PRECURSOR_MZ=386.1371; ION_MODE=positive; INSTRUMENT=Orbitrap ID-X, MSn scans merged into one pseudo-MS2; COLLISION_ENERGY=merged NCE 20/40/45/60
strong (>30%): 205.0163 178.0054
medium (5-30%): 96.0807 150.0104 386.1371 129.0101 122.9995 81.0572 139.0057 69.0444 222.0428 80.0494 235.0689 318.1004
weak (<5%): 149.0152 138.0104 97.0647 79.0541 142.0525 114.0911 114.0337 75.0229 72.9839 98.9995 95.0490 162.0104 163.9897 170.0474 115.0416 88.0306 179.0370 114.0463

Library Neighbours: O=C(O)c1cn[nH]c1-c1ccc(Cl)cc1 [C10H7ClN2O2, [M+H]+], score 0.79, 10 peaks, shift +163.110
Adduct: [M+H]+
Neutral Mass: 385.1306
Formula: C19H20ClN5O2
Fragments: 205.0163 C10H6ClN2O+; 96.0807 C6H10N+; 81.0572 C5H7N+
Smiles: O=C(NC1CC(Cn2ccnc2)CC1O)c1cn[nH]c1-c1ccc(Cl)cc1
